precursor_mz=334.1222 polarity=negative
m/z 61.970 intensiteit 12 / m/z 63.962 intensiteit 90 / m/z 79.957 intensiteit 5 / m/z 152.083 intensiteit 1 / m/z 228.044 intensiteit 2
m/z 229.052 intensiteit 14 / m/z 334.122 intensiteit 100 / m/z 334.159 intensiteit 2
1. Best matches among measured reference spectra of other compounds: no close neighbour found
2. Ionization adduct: [M-H]-
3. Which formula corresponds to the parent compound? C16H21N3O3S
4. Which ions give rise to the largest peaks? 229.052 C8H11N3O3S-, 79.957 O3S-, 63.962 O2S-, 61.970 NOS-
5. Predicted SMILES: Cc1cccc(CS(=O)(=O)Nc2cnn(C3CCOCC3)c2)c1
6. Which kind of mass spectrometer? Orbitrap ID-X
7. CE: stepped or merged NCE 20/45/60
